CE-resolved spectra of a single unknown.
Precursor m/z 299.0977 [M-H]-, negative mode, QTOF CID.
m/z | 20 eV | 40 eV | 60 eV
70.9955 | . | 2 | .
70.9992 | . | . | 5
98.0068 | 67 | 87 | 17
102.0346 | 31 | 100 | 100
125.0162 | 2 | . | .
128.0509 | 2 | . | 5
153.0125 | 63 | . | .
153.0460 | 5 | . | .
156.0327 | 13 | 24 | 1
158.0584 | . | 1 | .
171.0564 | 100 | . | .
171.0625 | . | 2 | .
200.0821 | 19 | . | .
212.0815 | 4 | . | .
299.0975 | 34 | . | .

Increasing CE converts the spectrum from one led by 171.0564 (C10H7N2O-) to one led by 102.0346 (C7H4N-).
1. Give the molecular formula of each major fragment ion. 200.0821 C11H10N3O-; 171.0564 C10H7N2O-; 156.0327 C9H4N2O-; 153.0125 C6H5N2OS-; 102.0346 C7H4N-; 98.0068 C4H4NS-
2. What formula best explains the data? C15H16N4OS
3. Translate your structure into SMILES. Cc1csc(CNC(=O)NC(C)c2ccc(C#N)cc2)n1
